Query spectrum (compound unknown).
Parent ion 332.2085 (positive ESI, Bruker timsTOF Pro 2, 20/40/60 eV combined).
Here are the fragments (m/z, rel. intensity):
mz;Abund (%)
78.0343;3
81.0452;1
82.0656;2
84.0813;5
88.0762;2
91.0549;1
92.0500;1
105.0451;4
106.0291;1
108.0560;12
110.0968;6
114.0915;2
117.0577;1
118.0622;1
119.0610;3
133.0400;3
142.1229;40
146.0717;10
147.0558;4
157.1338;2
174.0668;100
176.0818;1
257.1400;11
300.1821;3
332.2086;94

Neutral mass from [M+H]+: 332.2085 - 1.0073 = 331.2012 Da.
Against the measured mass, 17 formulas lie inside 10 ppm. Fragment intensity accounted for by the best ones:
C17H25N5O2 +1.2 ppm, 100%
C14H26FN5O3 -2.2 ppm, 37%
C12H26ClN9 +3.8 ppm, 64%
C15H30N3O3P -3.8 ppm, 36%
C15H24F3N5 +8.6 ppm, 70%
The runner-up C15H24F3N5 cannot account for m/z 300.1821, which C17H25N5O2 explains as C16H22N5O+.
Chosen: C17H25N5O2. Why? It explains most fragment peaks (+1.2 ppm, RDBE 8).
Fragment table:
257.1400 C14H17N4O+, loss of C3H9NO
174.0668 C9H8N3O+, loss of C8H18N2O
146.0717 C8H8N3+, loss of C9H18N2O2
142.1229 C8H16NO+, loss of C9H10N4O
110.0968 C7H12N+, loss of C10H14N4O2
The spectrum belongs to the C17H25N5O2 compound C(CN1CCCC(NC(=O)c2cnc3cc(C)nn3c2C)C1)OC.
